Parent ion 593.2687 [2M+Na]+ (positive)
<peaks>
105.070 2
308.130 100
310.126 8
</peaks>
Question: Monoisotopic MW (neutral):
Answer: 285.1399
Question: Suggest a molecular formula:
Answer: C14H23NO3S
Question: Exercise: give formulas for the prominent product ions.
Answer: 308.130 C14H23NNaO3S+
Question: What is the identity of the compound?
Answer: N-(1-hydroxy-4-methylpentan-2-yl)-1-(2-methylphenyl)methanesulfonamide
Question: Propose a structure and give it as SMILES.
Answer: c1ccc(C)c(CS(=O)(=O)NC(CO)CC(C)C)c1
Question: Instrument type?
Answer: Bruker timsTOF Pro 2
Question: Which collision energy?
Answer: 20/40/60 eV combined
Question: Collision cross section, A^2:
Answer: 235.8
